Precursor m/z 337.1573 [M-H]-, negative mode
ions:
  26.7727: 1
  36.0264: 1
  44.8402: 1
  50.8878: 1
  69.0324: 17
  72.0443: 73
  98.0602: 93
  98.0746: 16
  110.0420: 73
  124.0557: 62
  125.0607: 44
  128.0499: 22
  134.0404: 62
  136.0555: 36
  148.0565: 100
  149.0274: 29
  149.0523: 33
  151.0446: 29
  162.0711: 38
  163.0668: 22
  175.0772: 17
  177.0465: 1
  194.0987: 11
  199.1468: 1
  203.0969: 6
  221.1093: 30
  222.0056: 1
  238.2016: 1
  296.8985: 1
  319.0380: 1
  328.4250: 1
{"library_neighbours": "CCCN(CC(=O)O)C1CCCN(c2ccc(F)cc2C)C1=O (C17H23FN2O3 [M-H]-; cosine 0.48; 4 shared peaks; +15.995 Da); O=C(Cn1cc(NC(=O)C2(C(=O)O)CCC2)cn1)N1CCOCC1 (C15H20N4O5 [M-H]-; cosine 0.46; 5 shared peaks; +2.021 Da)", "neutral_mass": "338.1642", "formula": "C17H23FN2O4", "precursor_ion": "C17H22FN2O4-", "smiles": "CC(C(=O)O)C(=O)NC(C)c1cc(F)ccc1N1CCC(O)CC1", "instrument": "Bruker timsTOF Pro 2", "collision_energy": "60 eV", "ccs": "252.2"}
